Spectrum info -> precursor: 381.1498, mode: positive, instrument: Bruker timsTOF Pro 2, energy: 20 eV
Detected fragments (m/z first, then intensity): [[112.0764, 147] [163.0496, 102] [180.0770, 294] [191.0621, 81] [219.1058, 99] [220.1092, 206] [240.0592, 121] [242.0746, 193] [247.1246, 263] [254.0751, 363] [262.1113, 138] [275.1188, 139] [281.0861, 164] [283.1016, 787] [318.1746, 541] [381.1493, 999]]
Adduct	[M+H]+
Neutral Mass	380.1415
Precursor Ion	C18H23ClFN4O2+
Fragments	180.0770 C8H10N3O2+; 163.0496 C8H7N2O2+
Formula	C18H22ClFN4O2
Rdbe	9
Groups	amide; benzene ring; aryl fluoride; aryl chloride
Smiles	CC(C)CN(C(=O)c1cn(CC2CCOC2)nn1)c1ccc(F)c(Cl)c1
